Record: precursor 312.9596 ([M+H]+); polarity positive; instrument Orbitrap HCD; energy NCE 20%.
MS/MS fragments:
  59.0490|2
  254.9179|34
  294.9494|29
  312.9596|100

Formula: C8H10ClIN2O
Fragments: 294.9494 C8H9ClIN2+, 254.9179 C5H5ClIN2+
Smiles: CC(CO)Nc1cc(I)c(Cl)cn1
